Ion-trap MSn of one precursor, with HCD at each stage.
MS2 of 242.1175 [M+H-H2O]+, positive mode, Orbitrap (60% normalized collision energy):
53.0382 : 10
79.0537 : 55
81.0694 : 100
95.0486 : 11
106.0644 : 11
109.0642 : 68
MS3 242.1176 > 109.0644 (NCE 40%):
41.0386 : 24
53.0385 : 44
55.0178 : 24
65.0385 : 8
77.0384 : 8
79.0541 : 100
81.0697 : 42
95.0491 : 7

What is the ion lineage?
C15H16NO2+ -(C8H7NO)-> C7H9O+
FORMULA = C15H17NO3
SMILES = Cc1ccc(NC(=O)C2C3CCCC32)cc1C(=O)O
